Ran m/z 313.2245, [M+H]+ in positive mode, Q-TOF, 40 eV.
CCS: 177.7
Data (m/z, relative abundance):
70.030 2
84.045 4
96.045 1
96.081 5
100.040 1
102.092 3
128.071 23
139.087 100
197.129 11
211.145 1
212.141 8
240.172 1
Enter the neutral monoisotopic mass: 312.2161
Deduce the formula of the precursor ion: C15H29N4O3+
Propose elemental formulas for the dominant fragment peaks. 212.141 C10H18N3O2+, 197.129 C10H17N2O2+, 139.087 C7H11N2O+, 128.071 C6H10NO2+, 96.081 C6H10N+, 84.045 C4H6NO+
Label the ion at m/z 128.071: C6H10NO2+
What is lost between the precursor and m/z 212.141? C5H11NO
Formula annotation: C15H28N4O3
What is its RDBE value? 4
Q: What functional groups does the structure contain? amide, tertiary amine, urea, piperidine
State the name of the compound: N-{1-[(dimethylcarbamoyl)methyl]piperidin-4-yl}-1,4-oxazepane-4-carboxamide
Give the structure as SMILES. CN(C)C(=O)CN1CCC(NC(=O)N2CCCOCC2)CC1
